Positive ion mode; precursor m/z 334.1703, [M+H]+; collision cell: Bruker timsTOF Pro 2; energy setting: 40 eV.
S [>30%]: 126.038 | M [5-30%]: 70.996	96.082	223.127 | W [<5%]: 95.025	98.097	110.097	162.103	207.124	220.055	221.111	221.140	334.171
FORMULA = C16H23N5OS
SMILES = c1c[nH]nc1C(=O)NCC1CCN(Cc2csc(CC)n2)CC1
